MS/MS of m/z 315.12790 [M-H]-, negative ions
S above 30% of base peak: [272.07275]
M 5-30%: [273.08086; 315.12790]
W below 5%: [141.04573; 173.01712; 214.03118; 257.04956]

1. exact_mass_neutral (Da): 316.1358
2. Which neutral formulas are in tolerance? C16H20N4OS (-1.9 ppm), C8H22ClFN8S (-2.8 ppm), C17H26Cl2O (-2.8 ppm); 20 CHNOPSFCl formulas within 5 ppm
3. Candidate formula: C16H20N4OS
4. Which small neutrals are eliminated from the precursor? C3H6 (propene) to 273.08086
5. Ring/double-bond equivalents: 9
6. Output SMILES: COCCn1c(SC(C)C)nnc1-c1c[nH]c2ccccc12
7. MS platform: Orbitrap ID-X
8. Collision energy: 30% (normalized)
